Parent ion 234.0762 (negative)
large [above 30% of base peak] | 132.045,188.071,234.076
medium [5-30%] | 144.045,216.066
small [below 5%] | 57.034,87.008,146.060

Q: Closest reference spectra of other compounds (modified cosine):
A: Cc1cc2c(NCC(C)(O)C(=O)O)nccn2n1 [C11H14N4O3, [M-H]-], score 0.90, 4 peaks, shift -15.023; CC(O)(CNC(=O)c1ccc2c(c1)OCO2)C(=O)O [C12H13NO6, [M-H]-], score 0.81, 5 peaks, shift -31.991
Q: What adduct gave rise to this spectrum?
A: [M-H]-
Q: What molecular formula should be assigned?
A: C12H13NO4
Q: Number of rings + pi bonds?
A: 7
Q: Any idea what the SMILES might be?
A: CC(O)(CN1Cc2ccccc2C1=O)C(=O)O
Q: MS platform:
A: Orbitrap ID-X
Q: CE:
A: NCE 20%
